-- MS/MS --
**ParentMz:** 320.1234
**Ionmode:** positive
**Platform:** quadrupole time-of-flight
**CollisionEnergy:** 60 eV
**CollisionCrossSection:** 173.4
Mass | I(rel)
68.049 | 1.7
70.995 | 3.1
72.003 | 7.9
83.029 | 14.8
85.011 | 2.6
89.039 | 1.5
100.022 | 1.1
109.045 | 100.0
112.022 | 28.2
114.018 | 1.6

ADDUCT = [M+H]+
NEUTRAL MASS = 319.1155
CANDIDATE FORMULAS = C18H22ClNS (-0.1 ppm), C16H18FN3OS (+2.1 ppm), C11H13F4N7 (-2.3 ppm), C12H18FN3O6 (-5.8 ppm), C9H15F2N9S (+6.9 ppm); 48 CHNOPSFCl formulas within 10 ppm
FORMULA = C16H18FN3OS
GROUPS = urea, benzene ring, thiazole, aryl fluoride
SMILES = Cc1csc(CNC(=O)N(Cc2ccc(F)cc2)C2CC2)n1
